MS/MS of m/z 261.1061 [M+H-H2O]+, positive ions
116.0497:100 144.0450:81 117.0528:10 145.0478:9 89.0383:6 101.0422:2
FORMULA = C14H18N2O2S
PRECURSOR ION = C14H17N2OS+
FRAGMENTS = 144.0450 C9H6NO+, 116.0497 C8H6N+
SMILES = CSC(CO)C(C)NC(=O)c1cccc2cc[nH]c12
INSTRUMENT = Bruker timsTOF Pro 2
COLLISION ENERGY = 40 eV
CCS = 157.5
